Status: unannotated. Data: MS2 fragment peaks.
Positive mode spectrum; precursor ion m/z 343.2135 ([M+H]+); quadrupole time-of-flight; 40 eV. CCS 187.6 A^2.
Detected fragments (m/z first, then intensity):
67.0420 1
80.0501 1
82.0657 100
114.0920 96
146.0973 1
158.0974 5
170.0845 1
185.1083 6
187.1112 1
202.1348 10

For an [M+H]+ ion, the uncharged species has mass 343.2135 - 1.0073 = 342.2062 Da.
35 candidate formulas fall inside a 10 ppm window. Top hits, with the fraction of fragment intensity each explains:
C16H27FN4O3 -1.4 ppm, 100%
C19H26N4O2 +1.9 ppm, 100%
C12H23FN10O +6.4 ppm, 100%
C15H22N10 +9.7 ppm, 100%
Coverage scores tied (C19H26N4O2, C15H22N10); formula set to C19H26N4O2 (+1.9 ppm, RDBE 9).
Fragment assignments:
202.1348 C12H16N3+, loss of C7H11NO2
185.1083 C12H13N2+, loss of C7H14N2O2
114.0920 C6H12NO+, loss of C13H15N3O
82.0657 C5H8N+, loss of C14H19N3O2
Matched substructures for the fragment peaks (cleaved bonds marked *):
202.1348 *Nc1cnn(-c2cc(C)ccc2C)c1C
185.1083 *c1cnn(-c2cc(C)ccc2C)c1C
114.0920 *C1CC(OC)CN1C
82.0657 *C1CC(*)N(C)C1
Answer: C19H26N4O2, COC1CC(C(=O)Nc2cnn(-c3cc(C)ccc3C)c2C)N(C)C1
